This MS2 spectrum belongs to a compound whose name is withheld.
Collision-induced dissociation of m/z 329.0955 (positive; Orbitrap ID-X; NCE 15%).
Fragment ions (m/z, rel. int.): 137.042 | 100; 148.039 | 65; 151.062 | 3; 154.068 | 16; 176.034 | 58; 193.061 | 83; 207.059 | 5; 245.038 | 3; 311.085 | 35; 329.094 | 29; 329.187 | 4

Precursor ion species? [M+H]+
Monoisotopic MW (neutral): 328.0882
Which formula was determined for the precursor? C17H17N2O3S+
Annotate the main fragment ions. 311.085 C17H15N2O2S+, 193.061 C9H9N2O3+, 176.034 C9H6NO3+, 154.068 C8H12NS+, 148.039 C8H6NO2+, 137.042 C8H9S+
Based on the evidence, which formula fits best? C17H16N2O3S
Unsaturation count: 11
Which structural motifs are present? amide; benzene ring; thiophene
Structural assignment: O=C(Cn1c(=O)oc2ccccc21)NCC1(c2ccsc2)CC1
